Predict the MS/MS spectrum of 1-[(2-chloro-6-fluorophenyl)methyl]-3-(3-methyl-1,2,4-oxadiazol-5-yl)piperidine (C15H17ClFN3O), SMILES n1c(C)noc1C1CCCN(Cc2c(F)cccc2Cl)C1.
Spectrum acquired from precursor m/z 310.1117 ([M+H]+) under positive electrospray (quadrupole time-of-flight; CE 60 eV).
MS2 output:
83.028 (62), 107.029 (239), 108.037 (147), 116.991 (77), 143.006 (999)
CCS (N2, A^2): 168.6
